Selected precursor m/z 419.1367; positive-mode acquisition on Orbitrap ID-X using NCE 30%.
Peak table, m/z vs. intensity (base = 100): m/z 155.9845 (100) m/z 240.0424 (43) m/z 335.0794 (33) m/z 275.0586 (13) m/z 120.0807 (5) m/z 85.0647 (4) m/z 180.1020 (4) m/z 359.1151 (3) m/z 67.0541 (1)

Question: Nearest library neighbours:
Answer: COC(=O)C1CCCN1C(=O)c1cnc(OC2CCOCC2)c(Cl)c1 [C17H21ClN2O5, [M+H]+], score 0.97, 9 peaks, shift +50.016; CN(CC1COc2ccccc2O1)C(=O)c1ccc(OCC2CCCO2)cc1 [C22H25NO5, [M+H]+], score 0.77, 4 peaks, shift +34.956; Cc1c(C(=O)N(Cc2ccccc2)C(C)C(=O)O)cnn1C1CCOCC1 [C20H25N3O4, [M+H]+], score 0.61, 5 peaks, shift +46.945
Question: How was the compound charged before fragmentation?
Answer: [M+H]+
Question: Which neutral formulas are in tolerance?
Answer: C10H21F3N10OS2 (+0.2 ppm), C21H23ClN2O5 (-0.3 ppm), C12H25ClFN6O5P (-0.6 ppm), C15H24ClN6O4P (+2.2 ppm); 102 CHNOPSFCl formulas within 5 ppm
Question: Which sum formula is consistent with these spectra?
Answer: C21H23ClN2O5
Question: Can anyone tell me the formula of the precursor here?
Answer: C21H24ClN2O5+
Question: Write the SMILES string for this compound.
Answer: c1(OC2CCOCC2)ncc(C(=O)NC(Cc2ccccc2)C(=O)OC)cc1Cl
